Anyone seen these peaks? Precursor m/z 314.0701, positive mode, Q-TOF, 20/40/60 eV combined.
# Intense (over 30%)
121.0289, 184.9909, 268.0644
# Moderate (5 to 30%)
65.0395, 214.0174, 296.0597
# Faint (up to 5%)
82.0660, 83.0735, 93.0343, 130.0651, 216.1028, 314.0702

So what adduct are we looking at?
[M+H]+
Which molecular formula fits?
C13H15NO6S
Q: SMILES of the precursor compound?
O=C(O)C1CCCN(S(=O)(=O)c2cccc3c2OCO3)C1
Substance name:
1-(1,3-dioxaindane-4-sulfonyl)piperidine-3-carboxylic acid
